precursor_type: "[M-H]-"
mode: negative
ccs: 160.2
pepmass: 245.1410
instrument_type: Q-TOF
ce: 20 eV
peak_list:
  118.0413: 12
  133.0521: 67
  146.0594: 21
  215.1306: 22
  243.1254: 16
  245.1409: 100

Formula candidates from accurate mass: C13H18N4O (+0.9 ppm), C13H26S2 (+2.8 ppm), C8H18F4N4 (+6.2 ppm); 7 CHNOPSFCl formulas within 10 ppm
Give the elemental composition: C13H18N4O
Key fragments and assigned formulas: 215.1306 C12H15N4-, 133.0521 C6H5N4-, 118.0413 C6H4N3-
Enter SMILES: N#Cc1ccc(NC(CO)CC2CCC2)nc1N
